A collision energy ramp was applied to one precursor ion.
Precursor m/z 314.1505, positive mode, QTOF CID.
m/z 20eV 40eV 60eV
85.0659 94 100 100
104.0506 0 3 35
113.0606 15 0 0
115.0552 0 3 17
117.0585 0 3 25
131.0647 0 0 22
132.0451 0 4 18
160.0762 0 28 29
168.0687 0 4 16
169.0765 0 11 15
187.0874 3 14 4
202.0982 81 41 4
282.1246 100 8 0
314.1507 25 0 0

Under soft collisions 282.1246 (C16H16N3O2+) leads; under hard collisions 85.0659 (C5H9O+) leads.
Q: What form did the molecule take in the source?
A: [M+H]+
Q: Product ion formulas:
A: 282.1246 C16H16N3O2+; 202.0982 C11H12N3O+; 187.0874 C11H11N2O+; 169.0765 C11H9N2+; 168.0687 C11H8N2+; 160.0762 C10H10NO+; 132.0451 C8H6NO+; 117.0585 C8H7N+
Q: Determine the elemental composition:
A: C17H19N3O3
Q: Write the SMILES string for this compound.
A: COC1(c2nc(-c3cccc(N4CCCC4=O)c3)no2)CCC1
Q: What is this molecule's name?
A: 1-{3-[5-(1-methoxycyclobutyl)-1,2,4-oxadiazol-3-yl]phenyl}pyrrolidin-2-one
